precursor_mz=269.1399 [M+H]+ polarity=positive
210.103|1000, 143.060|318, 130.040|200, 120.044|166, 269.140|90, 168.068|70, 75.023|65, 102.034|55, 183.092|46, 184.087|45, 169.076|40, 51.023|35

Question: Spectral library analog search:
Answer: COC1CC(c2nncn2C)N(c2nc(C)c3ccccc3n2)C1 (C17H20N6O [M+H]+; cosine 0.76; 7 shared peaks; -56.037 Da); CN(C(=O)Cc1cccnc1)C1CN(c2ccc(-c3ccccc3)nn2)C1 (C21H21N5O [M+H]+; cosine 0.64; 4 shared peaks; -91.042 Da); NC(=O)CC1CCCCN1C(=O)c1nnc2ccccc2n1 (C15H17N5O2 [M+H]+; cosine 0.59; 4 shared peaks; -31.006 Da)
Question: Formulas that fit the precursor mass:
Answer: C15H16N4O (+0.8 ppm), C11H21FO6 (+1.5 ppm), C12H25FOS2 (-1.7 ppm), C7H20N6O3S (+3.2 ppm), C12H17FN4O2 (-3.5 ppm); 7 CHNOPSFCl formulas within 5 ppm
Question: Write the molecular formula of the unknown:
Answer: C15H16N4O
Question: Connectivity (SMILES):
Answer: CC(=O)NC(C)c1cnn(-c2ccc(C#N)cc2)c1C
Question: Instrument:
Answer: Orbitrap ID-X, MSn scans merged into one pseudo-MS2
Question: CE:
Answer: NCE 20/30/40/60 merged
